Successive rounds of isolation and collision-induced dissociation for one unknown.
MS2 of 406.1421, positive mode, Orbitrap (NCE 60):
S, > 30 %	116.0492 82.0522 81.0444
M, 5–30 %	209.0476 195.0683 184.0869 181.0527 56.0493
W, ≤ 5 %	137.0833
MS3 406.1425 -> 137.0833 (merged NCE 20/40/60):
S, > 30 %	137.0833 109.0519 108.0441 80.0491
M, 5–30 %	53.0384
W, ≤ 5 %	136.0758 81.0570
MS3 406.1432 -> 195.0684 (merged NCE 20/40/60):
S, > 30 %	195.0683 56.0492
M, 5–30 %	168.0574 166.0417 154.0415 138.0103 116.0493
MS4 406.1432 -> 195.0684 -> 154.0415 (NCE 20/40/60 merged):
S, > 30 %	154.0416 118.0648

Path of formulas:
C22H21ClN5O+ -(C12H9N3O)-> C10H12ClN2+ -(C2H3N)-> C8H9ClN+
Question: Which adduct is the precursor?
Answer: [M+H]+
Question: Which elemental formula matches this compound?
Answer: C22H20ClN5O
Question: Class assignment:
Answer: Diazinanes / Piperazines
Question: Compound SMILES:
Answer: N#Cc1ccc(Cn2cncc2CN2CCN(c3cccc(Cl)c3)C(=O)C2)cc1
